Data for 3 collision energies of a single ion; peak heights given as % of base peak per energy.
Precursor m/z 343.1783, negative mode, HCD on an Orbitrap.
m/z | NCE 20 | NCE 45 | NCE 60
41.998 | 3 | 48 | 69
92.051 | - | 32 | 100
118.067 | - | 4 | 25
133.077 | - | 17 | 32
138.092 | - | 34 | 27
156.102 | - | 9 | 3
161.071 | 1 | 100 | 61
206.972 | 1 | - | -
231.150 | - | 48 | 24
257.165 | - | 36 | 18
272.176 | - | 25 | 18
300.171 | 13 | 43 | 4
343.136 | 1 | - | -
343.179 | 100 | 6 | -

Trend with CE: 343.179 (C18H23N4O3-) dominant early, 92.051 (C6H6N-) dominant late.
Question: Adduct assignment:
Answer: [M-H]-
Question: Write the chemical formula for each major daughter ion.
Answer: 300.171 C17H22N3O2-, 272.176 C16H22N3O-, 257.165 C16H21N2O-, 231.150 C14H19N2O-, 161.071 C9H9N2O-, 138.092 C8H12NO-, 133.077 C8H9N2-, 118.067 C8H8N-
Question: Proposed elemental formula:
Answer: C18H24N4O3
Question: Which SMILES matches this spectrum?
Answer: c1ccc(NC(=O)CCC2CCNCC2)cc1C1(C)NC(=O)NC1=O
